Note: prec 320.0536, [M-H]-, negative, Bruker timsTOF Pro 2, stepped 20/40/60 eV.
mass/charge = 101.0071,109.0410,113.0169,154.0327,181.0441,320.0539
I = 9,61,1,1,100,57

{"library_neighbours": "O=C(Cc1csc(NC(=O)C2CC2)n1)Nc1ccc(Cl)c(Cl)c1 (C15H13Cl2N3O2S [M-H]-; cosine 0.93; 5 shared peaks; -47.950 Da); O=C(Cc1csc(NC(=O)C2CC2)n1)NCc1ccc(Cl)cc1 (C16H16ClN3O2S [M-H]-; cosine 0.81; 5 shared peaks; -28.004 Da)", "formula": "C14H15N3O2S2", "precursor_ion": "C14H14N3O2S2-", "fragments": "181.0441 C8H9N2OS-", "smiles": "O=C(Cc1csc(NC(=O)C2CC2)n1)NCc1cccs1"}
